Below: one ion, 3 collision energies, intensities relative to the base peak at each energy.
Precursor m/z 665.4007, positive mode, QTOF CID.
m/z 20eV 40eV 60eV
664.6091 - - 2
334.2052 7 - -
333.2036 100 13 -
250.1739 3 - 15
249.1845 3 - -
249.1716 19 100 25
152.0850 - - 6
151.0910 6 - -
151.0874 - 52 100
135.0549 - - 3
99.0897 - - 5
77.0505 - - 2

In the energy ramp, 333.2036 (C16H25N6O2+) starts as the base peak and 151.0874 (C8H11N2O+) ends as it.
What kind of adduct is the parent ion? [2M+H]+
Which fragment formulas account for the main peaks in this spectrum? 333.2036 C16H25N6O2+; 249.1716 C13H21N4O+; 151.0874 C8H11N2O+
What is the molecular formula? C16H24N6O2
Enter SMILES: Cc1noc(C2CN(C(=O)c3c(C)n[nH]c3C(C)C)CCN2C)n1
